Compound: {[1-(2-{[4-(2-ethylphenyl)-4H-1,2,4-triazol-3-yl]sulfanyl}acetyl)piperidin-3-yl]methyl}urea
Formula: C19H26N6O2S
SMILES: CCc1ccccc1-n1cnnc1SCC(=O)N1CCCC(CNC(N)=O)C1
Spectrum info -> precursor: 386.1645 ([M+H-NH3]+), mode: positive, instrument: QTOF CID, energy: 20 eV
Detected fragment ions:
| m/z (Th) | Relative intensity | annotation |
| :--- | :--- | :--- |
| 174.1011 | 5 | C10H12N3+ |
| 246.0603 | 14 |  |
| 246.0696 | 100 | C12H12N3OS+ |
| 247.0589 | 8 |  |
| 247.0790 | 10 |  |
| 386.1632 | 32 | C19H24N5O2S+ |
